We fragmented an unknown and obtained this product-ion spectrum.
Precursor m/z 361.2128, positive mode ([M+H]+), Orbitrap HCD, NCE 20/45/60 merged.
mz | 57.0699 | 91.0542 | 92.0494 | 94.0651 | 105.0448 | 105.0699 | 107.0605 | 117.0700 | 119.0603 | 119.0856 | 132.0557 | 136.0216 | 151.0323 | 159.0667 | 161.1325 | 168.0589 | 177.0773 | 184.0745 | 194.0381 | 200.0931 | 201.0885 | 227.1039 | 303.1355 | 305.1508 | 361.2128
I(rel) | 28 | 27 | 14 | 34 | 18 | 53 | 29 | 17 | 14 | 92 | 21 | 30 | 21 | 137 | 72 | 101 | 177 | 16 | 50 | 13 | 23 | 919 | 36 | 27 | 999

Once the [M+H]+ adduct is accounted for, M = 361.2128 - 1.0073 = 360.2055 Da.
Q: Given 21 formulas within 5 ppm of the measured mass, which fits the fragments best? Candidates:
C17H29FN2O5 -1.5 ppm, 70%
C21H24N6 -2.0 ppm, 81%
C23H27F3 -2.7 ppm, 66%
C18H33O5P -2.9 ppm, 65%
C14H30F2N2O6 -4.6 ppm, 56%
C21H24N6 accounts for m/z 132.0557 as C7H6N3+, something the runner-up C17H29FN2O5 cannot do.
Most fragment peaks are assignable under C21H24N6, so it is kept (-2.0 ppm, RDBE 13).
Fragment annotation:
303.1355 C17H15N6+, loss of C4H10
227.1039 C11H11N6+, loss of C10H14
161.1325 C12H17+, loss of C9H8N6
119.0856 C9H11+, loss of C12H14N6
105.0699 C8H9+, loss of C13H16N6
So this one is 2-{1-[4-(2-methylpropyl)phenyl]ethyl}-7-(1-methyl-1H-pyrazol-5-yl)[1,2,4]triazolo[1,5-a]pyrimidine, C21H24N6, with SMILES CC(C)Cc1ccc(C(C)c2nc3nccc(-c4ccnn4C)n3n2)cc1.
